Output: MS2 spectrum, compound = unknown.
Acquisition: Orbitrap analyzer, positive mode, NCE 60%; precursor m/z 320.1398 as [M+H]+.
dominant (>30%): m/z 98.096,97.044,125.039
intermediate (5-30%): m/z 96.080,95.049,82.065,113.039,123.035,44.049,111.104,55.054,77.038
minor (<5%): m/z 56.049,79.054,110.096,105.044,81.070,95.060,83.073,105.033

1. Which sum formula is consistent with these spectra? C16H18FN3O3
2. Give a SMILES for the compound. O=C(COc1ccccc1F)N1CCCCCC1c1ncon1
